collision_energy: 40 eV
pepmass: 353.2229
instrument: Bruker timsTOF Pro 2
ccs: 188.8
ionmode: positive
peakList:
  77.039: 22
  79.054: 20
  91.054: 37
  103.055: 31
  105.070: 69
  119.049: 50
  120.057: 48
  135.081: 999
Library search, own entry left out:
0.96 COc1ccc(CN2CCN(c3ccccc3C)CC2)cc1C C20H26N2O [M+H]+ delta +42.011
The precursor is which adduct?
[M+H]+
Identify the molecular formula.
C22H28N2O2
Notes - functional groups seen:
amide; methoxy; tertiary amine; benzene ring; piperidine
Which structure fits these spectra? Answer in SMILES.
COc1cc(CN2CCC(NC(=O)c3ccccc3C)CC2)ccc1C
